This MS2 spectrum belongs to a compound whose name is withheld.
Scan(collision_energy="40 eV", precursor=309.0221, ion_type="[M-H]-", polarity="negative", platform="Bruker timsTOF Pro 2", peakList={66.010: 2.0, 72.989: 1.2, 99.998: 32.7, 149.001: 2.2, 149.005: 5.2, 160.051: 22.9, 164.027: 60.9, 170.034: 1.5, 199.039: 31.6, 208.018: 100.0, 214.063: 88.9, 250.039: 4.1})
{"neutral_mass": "310.0291", "precursor_ion": "C12H10ClN4O2S-", "formula": "C12H11ClN4O2S", "smiles": "CC(NC(=O)c1ccccc1Cl)C(=O)Nc1nncs1"}
